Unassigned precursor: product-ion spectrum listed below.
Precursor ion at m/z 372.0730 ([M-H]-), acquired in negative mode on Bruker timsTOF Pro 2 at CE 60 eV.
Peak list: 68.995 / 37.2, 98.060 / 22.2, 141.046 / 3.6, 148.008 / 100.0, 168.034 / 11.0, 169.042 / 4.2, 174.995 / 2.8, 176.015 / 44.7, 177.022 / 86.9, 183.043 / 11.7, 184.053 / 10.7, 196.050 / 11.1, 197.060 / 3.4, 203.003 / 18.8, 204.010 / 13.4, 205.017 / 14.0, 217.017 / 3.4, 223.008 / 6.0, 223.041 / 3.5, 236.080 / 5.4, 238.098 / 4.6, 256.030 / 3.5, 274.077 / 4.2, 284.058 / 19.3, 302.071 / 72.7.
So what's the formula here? C16H15ClF3N3O2
Structure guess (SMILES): c1(-c2n[nH]cc2C(=O)N2CCCC(O)(C(F)(F)F)C2)cccc(Cl)c1
Name: 1-[3-(3-chlorophenyl)-1H-pyrazole-4-carbonyl]-3-(trifluoromethyl)piperidin-3-ol
